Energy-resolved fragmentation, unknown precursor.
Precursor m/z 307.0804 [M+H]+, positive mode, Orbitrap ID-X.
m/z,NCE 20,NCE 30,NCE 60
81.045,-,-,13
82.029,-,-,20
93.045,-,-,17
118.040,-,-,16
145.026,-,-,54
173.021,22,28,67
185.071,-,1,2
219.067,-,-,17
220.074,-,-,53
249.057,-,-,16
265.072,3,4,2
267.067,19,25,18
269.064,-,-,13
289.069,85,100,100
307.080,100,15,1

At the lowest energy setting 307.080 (C14H10F3N4O+) is the base peak; at the highest, 289.069 (C14H8F3N4+) is.
{"formula": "C14H9F3N4O", "smiles": "O=C(Nc1cccn2ncnc12)c1ccccc1C(F)(F)F", "name": "N-{[1,2,4]TRIAZOLO[1,5-A]PYRIDIN-8-YL}-2-(TRIFLUOROMETHYL)BENZAMIDE"}
